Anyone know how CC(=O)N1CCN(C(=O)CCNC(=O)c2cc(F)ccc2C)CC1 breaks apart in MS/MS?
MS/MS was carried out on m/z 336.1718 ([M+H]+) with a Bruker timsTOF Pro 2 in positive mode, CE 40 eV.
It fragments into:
87.0918 6 C4H11N2+
109.0452 25 C7H6F+
112.0759 4 C6H10NO+
113.0712 3 C5H9N2O+
129.1026 4 C6H13N2O+
137.0401 100 C8H6FO+
137.1082 5
141.1025 3 C7H13N2O+
183.1129 6 C9H15N2O2+
Collision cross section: 180.7
